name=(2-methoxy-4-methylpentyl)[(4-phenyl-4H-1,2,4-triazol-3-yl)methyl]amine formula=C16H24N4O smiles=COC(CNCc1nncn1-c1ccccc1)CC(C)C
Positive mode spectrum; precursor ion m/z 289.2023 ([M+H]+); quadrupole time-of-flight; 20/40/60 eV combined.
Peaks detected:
77.039,8 C6H5+
83.086,4 C6H11+
91.054,3
104.050,3
112.112,11 C7H14N+
144.139,21 C8H18NO+
146.072,100 C8H8N3+
257.176,2 C15H21N4+
289.202,5 C16H25N4O+
CCS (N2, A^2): 172.5
